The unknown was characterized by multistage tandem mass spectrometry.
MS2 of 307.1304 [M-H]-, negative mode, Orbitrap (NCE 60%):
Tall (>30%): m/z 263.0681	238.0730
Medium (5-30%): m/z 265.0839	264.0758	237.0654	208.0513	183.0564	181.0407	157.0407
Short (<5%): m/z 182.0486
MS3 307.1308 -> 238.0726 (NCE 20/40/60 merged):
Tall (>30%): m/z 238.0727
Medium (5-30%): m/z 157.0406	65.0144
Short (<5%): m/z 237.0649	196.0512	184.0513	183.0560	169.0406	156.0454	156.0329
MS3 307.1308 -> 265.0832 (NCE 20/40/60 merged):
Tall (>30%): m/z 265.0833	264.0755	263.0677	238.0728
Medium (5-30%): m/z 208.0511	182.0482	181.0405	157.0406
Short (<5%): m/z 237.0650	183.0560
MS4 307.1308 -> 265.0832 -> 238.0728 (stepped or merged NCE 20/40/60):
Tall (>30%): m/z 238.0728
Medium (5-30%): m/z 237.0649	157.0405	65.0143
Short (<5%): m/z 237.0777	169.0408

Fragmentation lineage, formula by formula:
C16H15N6O- -(C3H6)-> C13H9N6O- -(CHN)-> C12H8N5O-
- What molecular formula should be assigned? C16H16N6O
- Based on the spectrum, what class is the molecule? Hydroxyindoles
- Please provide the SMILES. CC(C)n1nc(-c2cc3cc(O)ccc3[nH]2)c2c(N)ncnc21
